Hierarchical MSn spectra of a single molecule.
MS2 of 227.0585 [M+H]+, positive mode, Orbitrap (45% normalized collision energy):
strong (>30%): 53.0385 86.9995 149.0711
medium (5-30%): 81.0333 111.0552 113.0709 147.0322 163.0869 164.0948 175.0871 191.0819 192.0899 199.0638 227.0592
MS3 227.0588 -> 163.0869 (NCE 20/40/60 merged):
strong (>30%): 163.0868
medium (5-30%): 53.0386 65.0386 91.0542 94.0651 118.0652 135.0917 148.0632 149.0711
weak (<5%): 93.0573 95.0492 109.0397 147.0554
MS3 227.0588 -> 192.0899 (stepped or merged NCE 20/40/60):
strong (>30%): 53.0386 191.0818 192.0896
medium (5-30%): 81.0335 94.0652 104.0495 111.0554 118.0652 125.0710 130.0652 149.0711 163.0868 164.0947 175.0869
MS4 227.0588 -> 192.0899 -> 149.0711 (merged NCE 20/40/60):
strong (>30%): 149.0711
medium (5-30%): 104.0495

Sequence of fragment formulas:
C10H12ClN2O2+ -(CHClO)-> C9H11N2O+
C10H12ClN2O2+ -(Cl)-> C10H12N2O2+ -(C2H3O)-> C8H9N2O+
FORMULA	C10H11ClN2O2
NAME	Monochlorobimane
SMILES	Cc1c(C)n2c(CCl)c(C)c(=O)n2c1=O
